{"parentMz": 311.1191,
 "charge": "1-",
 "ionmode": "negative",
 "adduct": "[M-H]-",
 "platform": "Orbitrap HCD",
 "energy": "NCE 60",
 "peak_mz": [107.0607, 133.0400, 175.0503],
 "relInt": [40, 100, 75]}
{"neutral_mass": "312.1274", "precursor_ion": "C18H16FN2O2-", "fragments": "175.0503 C9H7N2O2-, 133.0400 C7H5N2O-, 107.0607 C6H7N2-", "formula": "C18H17FN2O2", "rdbe": "11", "groups": "amide, benzene ring, aryl fluoride", "smiles": "CC(=O)Nc1cccc(NC(=O)C2(c3ccc(F)cc3)CC2)c1"}
